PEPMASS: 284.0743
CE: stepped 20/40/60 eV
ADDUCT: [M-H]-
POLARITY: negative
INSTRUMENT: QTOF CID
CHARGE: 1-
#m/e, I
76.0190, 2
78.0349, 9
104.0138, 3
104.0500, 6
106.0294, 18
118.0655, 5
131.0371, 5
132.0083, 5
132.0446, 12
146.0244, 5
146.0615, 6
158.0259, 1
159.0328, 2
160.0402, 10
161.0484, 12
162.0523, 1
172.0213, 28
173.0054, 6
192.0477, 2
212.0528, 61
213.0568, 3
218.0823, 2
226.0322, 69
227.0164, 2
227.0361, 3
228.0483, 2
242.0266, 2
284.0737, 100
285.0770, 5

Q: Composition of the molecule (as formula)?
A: C13H13F2NO4
Q: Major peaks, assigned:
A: 226.0322 C10H6F2NO3-, 212.0528 C10H8F2NO2-, 172.0213 C7H4F2NO2-
Q: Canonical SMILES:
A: C=CCOC(C)C(=O)Nc1ccc2c(c1)OC(F)(F)O2
